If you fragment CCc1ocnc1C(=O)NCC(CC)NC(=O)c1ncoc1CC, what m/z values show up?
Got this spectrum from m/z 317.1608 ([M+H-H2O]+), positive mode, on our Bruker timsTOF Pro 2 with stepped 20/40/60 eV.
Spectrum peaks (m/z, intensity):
[68.0125,0.16] C3H2NO+;[72.0461,0.28];[124.0391,1.00] C6H6NO2+;[133.0505,0.18];[141.0676,0.20] C6H9N2O2+;[155.1279,0.06];[159.0341,0.18];[195.1065,0.08];[195.1143,0.45] C10H15N2O2+
CCS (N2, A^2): 170.3
